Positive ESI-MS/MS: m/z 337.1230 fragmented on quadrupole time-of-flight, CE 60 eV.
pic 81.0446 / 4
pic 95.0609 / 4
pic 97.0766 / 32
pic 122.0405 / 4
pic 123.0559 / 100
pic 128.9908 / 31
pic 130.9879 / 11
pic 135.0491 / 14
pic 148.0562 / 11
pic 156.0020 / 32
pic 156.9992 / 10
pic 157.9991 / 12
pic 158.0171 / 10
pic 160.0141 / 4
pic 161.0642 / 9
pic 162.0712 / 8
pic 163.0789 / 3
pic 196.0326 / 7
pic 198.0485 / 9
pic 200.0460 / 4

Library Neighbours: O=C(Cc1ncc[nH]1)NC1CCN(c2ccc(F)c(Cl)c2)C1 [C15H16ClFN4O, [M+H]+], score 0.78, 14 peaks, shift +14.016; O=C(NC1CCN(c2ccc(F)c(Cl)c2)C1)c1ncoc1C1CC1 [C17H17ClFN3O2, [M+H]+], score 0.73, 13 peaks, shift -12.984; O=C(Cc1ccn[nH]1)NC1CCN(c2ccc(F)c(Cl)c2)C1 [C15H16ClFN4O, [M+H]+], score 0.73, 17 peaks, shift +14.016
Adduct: [M+H]+
Formula: C16H18ClFN4O
Fragments: 156.0020 C7H4ClFN+, 135.0491 C8H6FN+, 128.9908 C6H3ClF+, 123.0559 C6H7N2O+, 97.0766 C5H9N2+
Groups: amide, aniline nitrogen, benzene ring, pyrrolidine, pyrazole, aryl fluoride, aryl chloride
Smiles: Cc1cc(C(=O)NC2CCN(c3ccc(Cl)c(F)c3)C2)n(C)n1
